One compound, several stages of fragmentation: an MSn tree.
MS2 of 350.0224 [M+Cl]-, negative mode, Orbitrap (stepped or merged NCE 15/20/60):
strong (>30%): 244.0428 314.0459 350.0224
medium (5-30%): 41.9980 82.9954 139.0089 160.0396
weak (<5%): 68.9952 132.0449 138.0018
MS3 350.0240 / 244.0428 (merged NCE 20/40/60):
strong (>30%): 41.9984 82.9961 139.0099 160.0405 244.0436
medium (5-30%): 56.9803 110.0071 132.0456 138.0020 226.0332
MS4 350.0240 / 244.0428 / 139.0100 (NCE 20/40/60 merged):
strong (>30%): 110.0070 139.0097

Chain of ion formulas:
C14H12ClF3NO2S-, minus CH2ClF3 gives C13H10NO2S-, minus C7H5O gives C6H5NOS-
formula	C14H12F3NO2S
smiles	O=C(NCC(O)(c1ccccc1)C(F)(F)F)c1ccsc1
